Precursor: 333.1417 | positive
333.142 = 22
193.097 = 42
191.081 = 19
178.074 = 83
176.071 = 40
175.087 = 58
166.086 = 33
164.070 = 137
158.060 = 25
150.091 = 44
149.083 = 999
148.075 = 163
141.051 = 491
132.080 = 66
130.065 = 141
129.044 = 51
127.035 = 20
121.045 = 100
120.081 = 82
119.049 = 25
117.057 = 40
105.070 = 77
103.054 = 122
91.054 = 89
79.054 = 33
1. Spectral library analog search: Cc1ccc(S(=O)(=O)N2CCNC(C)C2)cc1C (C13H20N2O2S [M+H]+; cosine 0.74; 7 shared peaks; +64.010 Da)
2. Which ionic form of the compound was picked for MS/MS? [M+H]+
3. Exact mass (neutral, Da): 332.1336
4. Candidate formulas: C21H20N2S (-0.9 ppm), C18H18F2N2O2 (+2.4 ppm), C12H20N4O7 (+3.7 ppm), C18H21FN2OS (-4.3 ppm); 31 CHNOPSFCl formulas within 5 ppm
5. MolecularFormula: C18H18F2N2O2
6. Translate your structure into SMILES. O=C(NCCc1cccc(F)c1F)c1cc(=O)[nH]c2c1CCCC2
7. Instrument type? Orbitrap ID-X
8. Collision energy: NCE 60%
